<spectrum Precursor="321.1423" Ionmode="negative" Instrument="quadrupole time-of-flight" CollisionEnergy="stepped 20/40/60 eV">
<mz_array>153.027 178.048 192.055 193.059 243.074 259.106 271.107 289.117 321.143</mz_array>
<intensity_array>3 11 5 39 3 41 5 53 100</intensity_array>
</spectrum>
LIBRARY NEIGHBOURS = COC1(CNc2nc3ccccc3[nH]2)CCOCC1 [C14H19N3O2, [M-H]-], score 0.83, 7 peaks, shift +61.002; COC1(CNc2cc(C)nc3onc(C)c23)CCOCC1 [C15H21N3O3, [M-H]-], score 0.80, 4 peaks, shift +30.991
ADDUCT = [M-H]-
FORMULA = C17H20F2N2O2
PRECURSOR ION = C17H19F2N2O2-
SMILES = O1CCC(CNc2cc(C)nc3c(F)c(F)ccc23)(OC)CC1
